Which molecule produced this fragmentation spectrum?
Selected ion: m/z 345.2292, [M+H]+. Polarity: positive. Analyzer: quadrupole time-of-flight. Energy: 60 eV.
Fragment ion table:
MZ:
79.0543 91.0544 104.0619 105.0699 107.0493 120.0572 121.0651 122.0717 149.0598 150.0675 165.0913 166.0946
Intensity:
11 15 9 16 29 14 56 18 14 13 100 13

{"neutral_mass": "344.2212", "precursor_ion": "C19H29N4O2+", "diagnostic_ions": "121.0651 = methoxybenzyl, 107.0493 = hydroxybenzyl, 91.0544 = benzyl/tropylium", "formula": "C19H28N4O2", "groups": "methoxy, tertiary amine, benzene ring", "smiles": "COc1cc(C)c(CN(C)Cc2nnc3n2CCCCC3)cc1OC"}
